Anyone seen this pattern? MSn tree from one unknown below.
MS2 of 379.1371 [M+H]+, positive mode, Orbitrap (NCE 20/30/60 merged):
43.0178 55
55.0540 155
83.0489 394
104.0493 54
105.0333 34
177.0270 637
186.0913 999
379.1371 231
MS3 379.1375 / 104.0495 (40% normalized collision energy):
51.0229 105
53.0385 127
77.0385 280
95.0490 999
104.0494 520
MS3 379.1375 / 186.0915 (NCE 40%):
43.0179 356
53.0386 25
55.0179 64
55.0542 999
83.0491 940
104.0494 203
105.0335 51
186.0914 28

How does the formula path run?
C18H18F3N4O2+, minus C6H6F3N3O gives C12H12NO+
formula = C18H17F3N4O2
smiles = Cc1oc(-c2ccccc2)nc1CCNC(=O)c1cn(C)nc1C(F)(F)F
